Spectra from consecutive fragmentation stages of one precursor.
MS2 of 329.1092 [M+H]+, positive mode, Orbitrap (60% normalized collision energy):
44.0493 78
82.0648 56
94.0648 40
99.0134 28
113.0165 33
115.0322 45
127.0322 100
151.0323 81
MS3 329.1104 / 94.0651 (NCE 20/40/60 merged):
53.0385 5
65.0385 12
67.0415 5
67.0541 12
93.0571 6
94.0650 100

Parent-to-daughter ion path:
C13H21N4O2S2+, minus C7H13N3O2S2 gives C6H8N+
Formula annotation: C13H20N4O2S2. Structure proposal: O=S(=O)(N1CCCC1)N1CC2CN(c3nccs3)CC2C1.
